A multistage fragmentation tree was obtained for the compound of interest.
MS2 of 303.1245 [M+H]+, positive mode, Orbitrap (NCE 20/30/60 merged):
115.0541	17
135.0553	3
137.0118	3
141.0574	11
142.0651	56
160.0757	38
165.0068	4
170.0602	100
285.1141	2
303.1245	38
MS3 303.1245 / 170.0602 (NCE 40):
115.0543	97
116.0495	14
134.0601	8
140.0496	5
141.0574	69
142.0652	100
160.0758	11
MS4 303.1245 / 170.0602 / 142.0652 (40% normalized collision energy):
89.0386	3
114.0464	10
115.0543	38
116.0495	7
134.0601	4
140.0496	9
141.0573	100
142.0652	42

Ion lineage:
C18H15N4O+, minus C7H7N3 gives C11H8NO+, minus CO gives C10H8N+
- Formula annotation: C18H14N4O
- Enter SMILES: O=C(Nc1nc2ccccc2[nH]1)c1cccc(-n2cccc2)c1
- What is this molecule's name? MKI-1
